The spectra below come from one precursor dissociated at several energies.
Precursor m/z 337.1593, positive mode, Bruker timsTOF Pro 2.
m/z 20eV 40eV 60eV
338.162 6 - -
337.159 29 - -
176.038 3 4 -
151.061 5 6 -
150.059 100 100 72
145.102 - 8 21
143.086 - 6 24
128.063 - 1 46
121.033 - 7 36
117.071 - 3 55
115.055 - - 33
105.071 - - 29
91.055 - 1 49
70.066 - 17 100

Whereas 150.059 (C5H12NO2S+) is the most intense fragment under gentle conditions, 70.066 (C4H8N+) prevails under harsh ones.
Question: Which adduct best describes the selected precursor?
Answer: [M+H]+
Question: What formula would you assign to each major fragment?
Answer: 150.059 C5H12NO2S+, 145.102 C11H13+, 143.086 C11H11+, 128.063 C10H8+, 121.033 C4H9O2S+, 117.071 C9H9+, 115.055 C9H7+, 105.071 C8H9+
Question: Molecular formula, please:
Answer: C17H24N2O3S
Question: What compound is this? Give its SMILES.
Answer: CC1(CNC(=O)N2CCC(S(C)(=O)=O)C2)Cc2ccccc2C1
